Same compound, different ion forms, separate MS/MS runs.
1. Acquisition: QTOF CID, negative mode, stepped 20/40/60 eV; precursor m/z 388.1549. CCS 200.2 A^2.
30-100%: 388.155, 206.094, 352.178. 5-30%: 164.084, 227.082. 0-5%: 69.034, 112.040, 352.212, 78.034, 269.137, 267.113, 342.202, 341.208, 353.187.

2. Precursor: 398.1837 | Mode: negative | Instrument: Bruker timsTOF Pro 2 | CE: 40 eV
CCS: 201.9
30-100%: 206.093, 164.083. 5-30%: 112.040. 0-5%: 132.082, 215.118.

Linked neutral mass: 353.1855 from 388.1549 as [M+Cl]-; 353.1855 from 398.1837 as [M+HCOO]-
FORMULA	C19H23N5O2
FRAGMENTS	from the [M+HCOO]- precursor, 206.093 C10H12N3O2-; 164.083 C8H10N3O-; 112.040 C5H6NO2-
SMILES	Cn1cc(CNC(=O)C2CCC(=O)N(C3CC3)C2c2ccncc2)cn1
